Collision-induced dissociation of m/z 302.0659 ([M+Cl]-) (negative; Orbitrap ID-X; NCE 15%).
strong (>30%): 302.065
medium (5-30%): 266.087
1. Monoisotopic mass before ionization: 267.0968
2. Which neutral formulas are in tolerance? C8H15F2N5OS (-0.1 ppm), C10H21NO3S2 (+0.8 ppm), C10H13N5O4 (-1.0 ppm), C5H13F4N5O3 (+3.9 ppm); 8 CHNOPSFCl formulas within 5 ppm
3. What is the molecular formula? C10H13N5O4
4. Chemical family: Nucleosides, nucleotides, and analogues / Purine nucleosides
5. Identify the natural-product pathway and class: Carbohydrates / Nucleosides
6. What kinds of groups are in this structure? alcohol; imidazole; pyrimidine
7. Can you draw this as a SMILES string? Nc1ncnc2c1ncn2C1OC(CO)C(O)C1O
